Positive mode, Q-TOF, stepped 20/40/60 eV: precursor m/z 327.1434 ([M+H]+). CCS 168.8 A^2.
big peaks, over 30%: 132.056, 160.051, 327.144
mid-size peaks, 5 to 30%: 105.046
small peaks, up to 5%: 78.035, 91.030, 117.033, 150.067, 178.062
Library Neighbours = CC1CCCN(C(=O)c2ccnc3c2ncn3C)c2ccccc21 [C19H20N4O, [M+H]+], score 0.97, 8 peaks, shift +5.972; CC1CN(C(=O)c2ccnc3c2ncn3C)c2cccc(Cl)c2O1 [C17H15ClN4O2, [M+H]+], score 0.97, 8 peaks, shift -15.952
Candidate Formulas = C15H17F3N4O (+2.1 ppm), C9H19F5N4O3 (-4.9 ppm), C12H18N6O5 (+6.9 ppm); 46 CHNOPSFCl formulas within 10 ppm
Formula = C15H17F3N4O
Fragments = 160.051 C8H6N3O+
Smiles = Cn1cnc2c(C(=O)N3CCCC(CC(F)(F)F)C3)ccnc21
